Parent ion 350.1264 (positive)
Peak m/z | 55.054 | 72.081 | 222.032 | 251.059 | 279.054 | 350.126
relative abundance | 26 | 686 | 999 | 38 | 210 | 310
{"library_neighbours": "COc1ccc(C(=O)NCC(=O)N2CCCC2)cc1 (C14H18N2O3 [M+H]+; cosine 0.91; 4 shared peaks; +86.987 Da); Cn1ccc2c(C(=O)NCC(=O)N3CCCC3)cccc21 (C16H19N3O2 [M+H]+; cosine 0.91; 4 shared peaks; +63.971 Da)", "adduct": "[M+H]+", "formula": "C17H20ClN3O3", "precursor_ion": "C17H21ClN3O3+", "groups": "amide; lactam; benzene ring; piperazine; aryl chloride", "smiles": "CC1(C)CNC(=O)CN1C(=O)c1cc(N2CCCC2=O)ccc1Cl", "name": "4-[2-chloro-5-(2-oxopyrrolidin-1-yl)benzoyl]-5,5-dimethylpiperazin-2-one", "instrument": "Orbitrap ID-X", "collision_energy": "NCE 20"}
